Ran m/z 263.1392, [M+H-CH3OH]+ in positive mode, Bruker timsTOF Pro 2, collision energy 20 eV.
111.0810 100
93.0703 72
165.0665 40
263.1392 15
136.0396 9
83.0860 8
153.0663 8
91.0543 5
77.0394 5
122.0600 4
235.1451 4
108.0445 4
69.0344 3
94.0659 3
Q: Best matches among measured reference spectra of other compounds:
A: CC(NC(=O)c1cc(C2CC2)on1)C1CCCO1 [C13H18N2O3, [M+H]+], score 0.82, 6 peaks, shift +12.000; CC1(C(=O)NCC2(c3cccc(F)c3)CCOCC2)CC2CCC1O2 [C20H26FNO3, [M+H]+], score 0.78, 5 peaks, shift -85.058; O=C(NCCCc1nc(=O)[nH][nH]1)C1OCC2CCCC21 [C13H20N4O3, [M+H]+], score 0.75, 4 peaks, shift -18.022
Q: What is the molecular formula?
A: C15H22N2O4
Q: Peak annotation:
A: 165.0665 C8H9N2O2+; 111.0810 C7H11O+; 93.0703 C7H9+
Q: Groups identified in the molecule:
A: ester; amide; methoxy
Q: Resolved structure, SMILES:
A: COC(=O)C(CNC(=O)c1cc(C2CC2)on1)CC(C)C
